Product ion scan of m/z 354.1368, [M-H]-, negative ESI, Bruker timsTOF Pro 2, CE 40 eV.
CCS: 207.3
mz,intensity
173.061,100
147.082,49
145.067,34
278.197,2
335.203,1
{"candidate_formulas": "C16H17F4N5 (+5.8 ppm), C20H21NO5 (+5.9 ppm), C21H22FNOS (+9.8 ppm); 56 CHNOPSFCl formulas within 10 ppm", "formula": "C20H21NO5", "smiles": "COc1cc(CNC(=O)CC2CCOc3ccccc32)ccc1C(=O)O"}
